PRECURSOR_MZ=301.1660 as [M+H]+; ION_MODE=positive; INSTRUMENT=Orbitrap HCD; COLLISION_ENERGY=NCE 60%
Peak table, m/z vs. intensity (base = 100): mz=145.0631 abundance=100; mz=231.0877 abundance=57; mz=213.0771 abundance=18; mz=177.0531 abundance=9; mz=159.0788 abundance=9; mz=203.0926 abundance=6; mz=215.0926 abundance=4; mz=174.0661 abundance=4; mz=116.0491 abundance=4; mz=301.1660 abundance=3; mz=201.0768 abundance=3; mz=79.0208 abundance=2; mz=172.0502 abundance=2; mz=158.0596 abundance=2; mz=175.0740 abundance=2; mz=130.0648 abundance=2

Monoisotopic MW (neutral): 300.1586
Write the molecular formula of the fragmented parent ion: C16H21N4O2+
Which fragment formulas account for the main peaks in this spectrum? 231.0877 C11H11N4O2+, 215.0926 C11H11N4O+, 213.0771 C11H9N4O+, 203.0926 C10H11N4O+, 174.0661 C9H8N3O+, 145.0631 C8H7N3+, 116.0491 C8H6N+
Q: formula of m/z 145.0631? C8H7N3+
Proposed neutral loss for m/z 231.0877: C5H10
Molecular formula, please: C16H20N4O2
Hydrogen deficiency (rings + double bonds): 9
Substructures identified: amide, benzene ring, morpholine
Canonical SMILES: CCC1(C)COCCN1C(=O)c1ccc(-n2cnnc2)cc1
